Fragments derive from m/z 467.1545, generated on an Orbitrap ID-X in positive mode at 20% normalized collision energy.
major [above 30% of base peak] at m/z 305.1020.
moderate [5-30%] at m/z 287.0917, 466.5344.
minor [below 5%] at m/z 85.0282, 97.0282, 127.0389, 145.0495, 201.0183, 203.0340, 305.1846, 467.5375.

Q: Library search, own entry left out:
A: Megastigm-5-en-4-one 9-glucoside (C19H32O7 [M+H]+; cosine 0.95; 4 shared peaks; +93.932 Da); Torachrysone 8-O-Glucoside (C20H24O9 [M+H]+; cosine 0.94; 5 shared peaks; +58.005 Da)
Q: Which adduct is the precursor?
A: [M+H]+
Q: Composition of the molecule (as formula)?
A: C22H26O11
Q: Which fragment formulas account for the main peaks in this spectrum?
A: 305.1020 C16H17O6+; 287.0917 C16H15O5+; 203.0340 C11H7O4+; 85.0282 C4H5O2+
Q: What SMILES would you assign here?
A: CC(C)(OC1OC(CO)C(O)C(O)C1O)C(O)COc1c2ccoc2cc2oc(=O)ccc12
Q: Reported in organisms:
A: Prangos pabularia
